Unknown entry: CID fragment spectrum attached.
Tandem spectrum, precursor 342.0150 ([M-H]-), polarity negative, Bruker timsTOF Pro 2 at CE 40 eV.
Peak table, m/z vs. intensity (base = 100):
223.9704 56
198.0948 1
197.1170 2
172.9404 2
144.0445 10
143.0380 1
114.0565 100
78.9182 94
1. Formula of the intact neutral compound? C14H15BrFNO3
2. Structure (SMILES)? O=C(O)C1CCN(C(=O)CCc2ccc(Br)cc2F)C1
